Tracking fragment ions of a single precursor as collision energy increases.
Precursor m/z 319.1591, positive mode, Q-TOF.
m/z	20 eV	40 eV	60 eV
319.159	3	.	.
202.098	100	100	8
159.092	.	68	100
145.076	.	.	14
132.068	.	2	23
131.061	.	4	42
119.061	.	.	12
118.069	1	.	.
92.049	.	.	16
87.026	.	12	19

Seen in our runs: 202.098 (C11H12N3O+) tops the low-energy scan, 159.092 (C10H11N2+) tops the high-energy scan.
1. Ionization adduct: [M+H]+
2. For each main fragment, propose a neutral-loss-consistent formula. 202.098 C11H12N3O+, 159.092 C10H11N2+, 145.076 C9H9N2+, 132.068 C8H8N2+, 131.061 C8H7N2+, 119.061 C7H7N2+, 92.049 C6H6N+, 87.026 C4H7S+
3. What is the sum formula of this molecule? C16H22N4OS
4. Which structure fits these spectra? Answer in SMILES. CN(C(=O)NCCCc1nc2ccccc2[nH]1)C1CCSC1
